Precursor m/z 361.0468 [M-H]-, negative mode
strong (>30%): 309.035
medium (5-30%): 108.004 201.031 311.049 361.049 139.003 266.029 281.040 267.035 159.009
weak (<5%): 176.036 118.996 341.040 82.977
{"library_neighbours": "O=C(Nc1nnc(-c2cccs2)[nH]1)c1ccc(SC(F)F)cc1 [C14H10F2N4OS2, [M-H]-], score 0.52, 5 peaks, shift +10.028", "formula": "C17H12F2N2O3S", "precursor_ion": "C17H11F2N2O3S-", "smiles": "CN1C(=O)c2ccc(NC(=O)c3ccc(SC(F)F)cc3)cc2C1=O", "instrument": "Bruker timsTOF Pro 2", "collision_energy": "40 eV", "ccs": "183.8"}
